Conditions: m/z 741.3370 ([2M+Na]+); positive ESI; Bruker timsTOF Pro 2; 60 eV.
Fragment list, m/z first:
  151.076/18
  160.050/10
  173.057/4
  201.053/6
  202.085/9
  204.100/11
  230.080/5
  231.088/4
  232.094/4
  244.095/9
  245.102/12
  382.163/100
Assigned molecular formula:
C20H25NO5
Structural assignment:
COc1ccc(CN(C)C(=O)COc2ccc(C)cc2OC)c(OC)c1
Library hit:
N-[(2,4-dimethoxyphenyl)methyl]-2-(2-methoxy-4-methylphenoxy)-N-methylacetamide
